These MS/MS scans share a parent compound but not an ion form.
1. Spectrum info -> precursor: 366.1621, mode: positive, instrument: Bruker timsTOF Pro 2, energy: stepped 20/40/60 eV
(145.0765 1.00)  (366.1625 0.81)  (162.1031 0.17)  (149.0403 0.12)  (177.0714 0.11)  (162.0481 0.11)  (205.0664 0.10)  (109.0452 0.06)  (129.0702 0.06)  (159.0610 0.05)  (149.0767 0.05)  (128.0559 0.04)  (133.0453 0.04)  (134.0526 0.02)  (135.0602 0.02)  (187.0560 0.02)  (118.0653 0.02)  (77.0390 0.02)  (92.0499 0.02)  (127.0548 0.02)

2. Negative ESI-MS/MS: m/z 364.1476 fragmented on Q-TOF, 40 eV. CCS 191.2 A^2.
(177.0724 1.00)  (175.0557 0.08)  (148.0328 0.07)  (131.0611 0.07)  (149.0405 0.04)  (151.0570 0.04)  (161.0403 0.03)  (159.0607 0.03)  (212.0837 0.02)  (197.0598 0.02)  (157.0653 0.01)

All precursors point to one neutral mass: 365.1548 from 366.1621 as [M+H]+; 365.1549 from 364.1476 as [M-H]-.
Question: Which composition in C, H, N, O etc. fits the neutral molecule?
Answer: C21H20FN3O2
Question: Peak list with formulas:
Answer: from the [M-H]- precursor, 177.0724 C11H10FO-, 161.0403 C10H6FO-, 151.0570 C9H8FO-, 149.0405 C9H6FO-, 131.0611 C8H7N2-
Question: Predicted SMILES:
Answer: Cn1c(CNC(=O)C2CC23CCOc2ccc(F)cc23)nc2ccccc21
